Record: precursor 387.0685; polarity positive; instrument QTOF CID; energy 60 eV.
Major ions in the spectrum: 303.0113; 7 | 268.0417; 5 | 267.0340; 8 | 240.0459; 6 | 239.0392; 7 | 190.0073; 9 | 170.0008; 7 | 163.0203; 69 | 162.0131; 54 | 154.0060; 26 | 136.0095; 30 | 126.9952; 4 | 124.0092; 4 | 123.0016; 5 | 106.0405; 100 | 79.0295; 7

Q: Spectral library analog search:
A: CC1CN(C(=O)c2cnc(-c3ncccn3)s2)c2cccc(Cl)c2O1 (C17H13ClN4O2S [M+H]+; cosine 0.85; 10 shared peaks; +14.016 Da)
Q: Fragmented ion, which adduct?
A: [M+H]+
Q: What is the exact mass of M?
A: 386.0604
Q: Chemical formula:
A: C18H15ClN4O2S
Q: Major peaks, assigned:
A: 267.0340 C13H7N4OS+; 190.0073 C8H4N3OS+; 154.0060 C7H5ClNO+
Q: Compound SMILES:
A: CCC1CN(C(=O)c2cnc(-c3ncccn3)s2)c2cccc(Cl)c2O1
